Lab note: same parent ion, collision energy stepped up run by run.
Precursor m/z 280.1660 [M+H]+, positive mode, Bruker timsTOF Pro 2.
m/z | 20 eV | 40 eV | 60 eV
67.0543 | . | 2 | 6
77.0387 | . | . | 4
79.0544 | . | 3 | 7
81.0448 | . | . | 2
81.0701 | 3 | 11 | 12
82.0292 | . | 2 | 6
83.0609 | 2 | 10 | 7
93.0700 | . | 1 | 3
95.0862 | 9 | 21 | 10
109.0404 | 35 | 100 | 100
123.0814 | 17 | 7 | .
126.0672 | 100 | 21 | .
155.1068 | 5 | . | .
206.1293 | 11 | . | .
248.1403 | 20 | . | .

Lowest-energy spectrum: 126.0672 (C5H8N3O+) on top. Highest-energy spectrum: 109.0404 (C5H5N2O+) on top.
{"formula": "C14H21N3O3", "smiles": "COC(=O)CC1(NC(=O)c2cnn(C)c2)CCCCC1"}
